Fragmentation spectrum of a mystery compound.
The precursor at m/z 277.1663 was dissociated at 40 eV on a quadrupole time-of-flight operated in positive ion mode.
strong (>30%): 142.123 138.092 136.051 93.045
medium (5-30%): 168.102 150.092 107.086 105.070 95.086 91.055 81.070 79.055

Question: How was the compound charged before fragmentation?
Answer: [M+H]+
Question: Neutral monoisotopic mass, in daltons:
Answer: 276.1586
Question: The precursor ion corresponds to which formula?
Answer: C14H21N4O2+
Question: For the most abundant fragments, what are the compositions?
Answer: 142.123 C8H16NO+, 138.092 C8H12NO+, 136.051 C6H6N3O+, 93.045 C5H5N2+, 79.055 C6H7+
Question: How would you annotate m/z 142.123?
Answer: C8H16NO+
Question: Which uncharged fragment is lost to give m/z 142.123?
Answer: C6H5N3O
Question: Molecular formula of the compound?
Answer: C14H20N4O2
Question: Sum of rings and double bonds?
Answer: 7
Question: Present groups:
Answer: urea, pyrrolidine, pyrimidine
Question: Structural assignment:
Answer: O=C(NCc1ncccn1)N1CCC2(CCOCC2)C1
